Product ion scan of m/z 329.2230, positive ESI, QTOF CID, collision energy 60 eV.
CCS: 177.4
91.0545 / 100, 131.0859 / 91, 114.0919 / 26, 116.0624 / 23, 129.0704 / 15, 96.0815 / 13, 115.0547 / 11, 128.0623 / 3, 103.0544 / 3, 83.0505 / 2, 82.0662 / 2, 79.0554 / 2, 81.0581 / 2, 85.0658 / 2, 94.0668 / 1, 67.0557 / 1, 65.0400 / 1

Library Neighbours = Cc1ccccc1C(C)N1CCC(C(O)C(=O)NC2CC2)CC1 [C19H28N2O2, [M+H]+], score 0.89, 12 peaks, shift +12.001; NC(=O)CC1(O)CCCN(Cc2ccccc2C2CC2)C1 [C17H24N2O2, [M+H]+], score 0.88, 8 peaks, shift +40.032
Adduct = [M+H]+
Formula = C20H28N2O2
Fragments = 131.0859 C10H11+, 114.0919 C6H12NO+, 91.0545 C7H7+
Groups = amide, alcohol, tertiary amine, benzene ring, piperidine
Name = N-cyclopropyl-2-hydroxy-2-[1-(1,2,3,4-tetrahydronaphthalen-1-yl)piperidin-4-yl]acetamide
Smiles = O=C(NC1CC1)C(O)C1CCN(C2CCCc3ccccc32)CC1
